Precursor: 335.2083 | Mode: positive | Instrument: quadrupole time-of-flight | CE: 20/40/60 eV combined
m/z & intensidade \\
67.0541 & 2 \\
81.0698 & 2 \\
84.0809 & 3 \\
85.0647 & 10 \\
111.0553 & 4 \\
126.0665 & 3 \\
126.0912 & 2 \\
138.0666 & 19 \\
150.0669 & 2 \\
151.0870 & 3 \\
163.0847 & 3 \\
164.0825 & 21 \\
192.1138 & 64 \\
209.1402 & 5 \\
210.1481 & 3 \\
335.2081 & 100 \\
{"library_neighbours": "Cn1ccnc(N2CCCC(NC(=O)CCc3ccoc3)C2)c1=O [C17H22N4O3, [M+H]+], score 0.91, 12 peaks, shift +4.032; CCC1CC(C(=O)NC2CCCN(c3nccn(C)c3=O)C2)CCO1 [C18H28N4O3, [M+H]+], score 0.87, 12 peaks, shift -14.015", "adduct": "[M+H]+", "formula": "C17H26N4O3", "diagnostic_ions": "84.0809 = tetrahydropyridinium (piperidine type)", "groups": "amide; piperidine", "smiles": "Cn1ccnc(N2CCCC(NC(=O)CC3CCCCO3)C2)c1=O"}
